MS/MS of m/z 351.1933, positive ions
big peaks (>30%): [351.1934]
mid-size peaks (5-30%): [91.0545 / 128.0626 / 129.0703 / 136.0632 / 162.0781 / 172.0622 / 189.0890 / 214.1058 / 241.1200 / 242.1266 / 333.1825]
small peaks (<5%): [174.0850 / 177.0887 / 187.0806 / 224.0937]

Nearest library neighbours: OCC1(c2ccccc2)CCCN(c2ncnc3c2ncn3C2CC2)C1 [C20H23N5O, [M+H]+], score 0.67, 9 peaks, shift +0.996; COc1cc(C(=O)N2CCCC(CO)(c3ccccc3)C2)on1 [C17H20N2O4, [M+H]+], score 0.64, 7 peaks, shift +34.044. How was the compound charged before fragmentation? [M+H]+. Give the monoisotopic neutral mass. 350.1855. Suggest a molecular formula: C19H22N6O. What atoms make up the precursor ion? C19H23N6O+. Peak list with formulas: 333.1825 C19H21N6+; 241.1200 C12H13N6+; 189.0890 C8H9N6+; 172.0622 C8H6N5+; 162.0781 C7H8N5+; 129.0703 C10H9+; 128.0626 C10H8+; 91.0545 C7H7+. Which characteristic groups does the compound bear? alcohol, benzene ring, piperidine, pyrazole, pyrimidine. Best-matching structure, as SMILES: Nc1c(N2CCCC(CO)(c3ccccc3)C2)ncnc1-n1cccn1. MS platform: Bruker timsTOF Pro 2. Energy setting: stepped 20/40/60 eV. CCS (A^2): 181.3.
